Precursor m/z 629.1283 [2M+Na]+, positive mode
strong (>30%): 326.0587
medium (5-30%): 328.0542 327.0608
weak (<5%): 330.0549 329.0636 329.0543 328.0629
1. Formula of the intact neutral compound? C13H18ClNO3S
2. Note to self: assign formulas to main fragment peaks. 326.0587 C13H18ClNNaO3S+
3. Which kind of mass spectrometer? Bruker timsTOF Pro 2
4. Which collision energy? 20/40/60 eV combined
5. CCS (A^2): 251.9
